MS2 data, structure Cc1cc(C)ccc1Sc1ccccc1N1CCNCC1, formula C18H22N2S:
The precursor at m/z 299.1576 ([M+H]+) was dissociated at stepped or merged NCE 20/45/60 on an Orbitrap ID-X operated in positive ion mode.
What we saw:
Small: 56.0493 [C3H6N+] 70.0649 [C4H8N+] 106.0650 [C7H8N+] 147.0918 [C9H11N2+] 149.0296 [C8H7NS+] 162.1154 [C10H14N2+] 176.0533 [C10H10NS+] 193.0797 [C10H13N2S+] 213.0614 [C13H11NS+]
Medium: 44.0494 [C2H6N+] 117.0573 [C8H7N+] 118.0651 [C8H8N+] 119.0729 [C8H9N+] 120.0808 [C8H10N+] 136.0217 [C7H6NS+] 148.0217 [C8H6NS+] 256.1162 [C16H18NS+]
Large: 109.0106 [C6H5S+] 150.0374 [C8H8NS+] 299.1581 [C18H23N2S+]
